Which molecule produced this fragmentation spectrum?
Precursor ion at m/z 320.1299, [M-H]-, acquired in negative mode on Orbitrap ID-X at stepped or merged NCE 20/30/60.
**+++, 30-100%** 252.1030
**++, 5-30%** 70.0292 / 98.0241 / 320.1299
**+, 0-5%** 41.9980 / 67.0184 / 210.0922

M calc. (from [M-H]-): 320.1299 + 1.0073 = 321.1372 Da
How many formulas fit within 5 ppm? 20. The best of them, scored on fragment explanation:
C13H25ClN3O2P -0.4 ppm, 100%
C20H19NO3 +2.1 ppm, 100%
C10H17F2N7O3 +3.4 ppm, 100%
C12H23N3O5S +4.2 ppm, 100%
C15H20ClN5O +4.8 ppm, 100%
Fragment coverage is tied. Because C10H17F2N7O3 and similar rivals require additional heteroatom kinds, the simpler C20H19NO3 is chosen (+2.1 ppm; RDBE 12).
Explained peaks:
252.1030 C16H14NO2-, loss of C4H4O
210.0922 C14H12NO-, loss of C6H6O2
98.0241 C4H4NO2-, loss of C16H14O
70.0292 C3H4NO-, loss of C17H14O2
67.0184 C4H3O-, loss of C16H15NO2
41.9980 CNO-, loss of C19H18O2; cyanate
Substructures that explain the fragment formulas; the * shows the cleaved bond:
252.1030 *C(C)(O)CNC(=O)c1ccc(-c2ccccc2)cc1
210.0922 *CNC(=O)c1ccc(-c2ccccc2)cc1
98.0241 *C(=O)NCC(*)(C)O
70.0292 *NCC(*)(C)O
The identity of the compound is CC(O)(CNC(=O)c1ccc(-c2ccccc2)cc1)c1ccco1, formula C20H19NO3.
Stereochemistry: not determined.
